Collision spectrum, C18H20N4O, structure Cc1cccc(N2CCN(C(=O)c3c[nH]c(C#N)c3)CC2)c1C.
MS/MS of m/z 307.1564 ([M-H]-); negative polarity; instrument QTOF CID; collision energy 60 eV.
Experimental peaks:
[(160.050, 0.02)[C8H6N3O-]  (158.035, 0.02)[C8H4N3O-]  (146.035, 0.05)[C7H4N3O-]  (119.024, 0.05)[C6H3N2O-]  (118.017, 0.10)[C6H2N2O-]  (117.045, 0.03)[C7H5N2-]  (116.025, 0.05)[C6H2N3-]  (104.039, 0.08)[C6H4N2-]  (91.030, 0.22)[C5H3N2-]  (90.023, 1.00)[C5H2N2-]]
CCS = 184.7
